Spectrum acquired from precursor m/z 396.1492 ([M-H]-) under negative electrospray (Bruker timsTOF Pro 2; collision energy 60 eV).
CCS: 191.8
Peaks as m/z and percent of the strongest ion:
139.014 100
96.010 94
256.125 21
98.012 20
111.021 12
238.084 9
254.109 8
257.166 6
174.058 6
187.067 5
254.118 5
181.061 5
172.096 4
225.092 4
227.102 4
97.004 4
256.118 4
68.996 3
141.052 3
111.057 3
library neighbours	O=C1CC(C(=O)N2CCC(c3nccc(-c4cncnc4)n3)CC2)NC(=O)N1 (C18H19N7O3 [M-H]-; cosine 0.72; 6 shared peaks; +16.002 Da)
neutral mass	397.1550
formula	C20H20FN5O3
fragments	256.125 C15H15FN3-, 139.014 C5H3N2O3-, 96.010 C4H2NO2-
smiles	O=C1CC(C(=O)N2CCC(c3nccc(-c4ccc(F)cc4)n3)CC2)NC(=O)N1
